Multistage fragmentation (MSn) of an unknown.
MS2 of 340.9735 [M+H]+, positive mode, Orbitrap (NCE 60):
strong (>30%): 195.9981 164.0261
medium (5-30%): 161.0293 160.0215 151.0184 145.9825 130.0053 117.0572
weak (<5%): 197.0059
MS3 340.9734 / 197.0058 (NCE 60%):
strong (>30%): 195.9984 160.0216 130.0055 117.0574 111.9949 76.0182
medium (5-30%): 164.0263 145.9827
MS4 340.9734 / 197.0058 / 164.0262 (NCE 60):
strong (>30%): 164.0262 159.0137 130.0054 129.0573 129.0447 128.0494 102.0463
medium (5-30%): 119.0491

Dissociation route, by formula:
C14H11Cl2N2S2+, minus C5H3ClNS gives C9H8ClNS+, minus HS gives C9H7ClN+
FORMULA: C14H10Cl2N2S2
SMILES: Clc1ccc(SCC#CCSc2ccc(Cl)cn2)nc1
